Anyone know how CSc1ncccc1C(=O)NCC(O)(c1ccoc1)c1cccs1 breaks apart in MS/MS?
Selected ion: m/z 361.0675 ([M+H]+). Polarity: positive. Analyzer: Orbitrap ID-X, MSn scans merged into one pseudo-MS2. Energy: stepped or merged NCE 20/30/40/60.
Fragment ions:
{44.9793 (9) [CHS+] 51.0229 (24) [C4H3+] 78.0337 (48) [C5H4N+] 80.0493 (20) [C5H6N+] 96.0442 (48) [C5H6NO+] 124.0214 (41) [C6H6NS+] 152.0163 (100) [C7H6NOS+] 343.0569 (7) [C17H15N2O2S2+]}
